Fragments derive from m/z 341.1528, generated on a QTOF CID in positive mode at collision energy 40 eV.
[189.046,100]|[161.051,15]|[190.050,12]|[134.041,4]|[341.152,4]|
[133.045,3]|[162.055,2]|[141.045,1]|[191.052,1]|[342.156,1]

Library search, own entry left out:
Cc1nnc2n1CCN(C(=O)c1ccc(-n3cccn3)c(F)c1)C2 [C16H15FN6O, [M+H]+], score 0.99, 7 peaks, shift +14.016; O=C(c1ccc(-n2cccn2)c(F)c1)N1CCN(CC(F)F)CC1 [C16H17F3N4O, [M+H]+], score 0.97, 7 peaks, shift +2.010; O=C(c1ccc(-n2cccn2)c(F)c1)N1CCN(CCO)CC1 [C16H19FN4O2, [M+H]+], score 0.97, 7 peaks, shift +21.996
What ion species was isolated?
[M+H]+
Candidate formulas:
C16H21F5O2 (-1.9 ppm), C17H17FN6O (+2.2 ppm), C16H27ClF2OS (+4.7 ppm), C20H16N6 (+5.5 ppm); 59 CHNOPSFCl formulas within 10 ppm
Formula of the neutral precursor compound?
C17H17FN6O
Precursor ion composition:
C17H18FN6O+
Main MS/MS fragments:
189.046 C10H6FN2O+; 161.051 C9H6FN2+; 134.041 C8H5FN+
Assigned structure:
CCc1nnc2n1CCN(C(=O)c1ccc(-n3cccn3)c(F)c1)C2
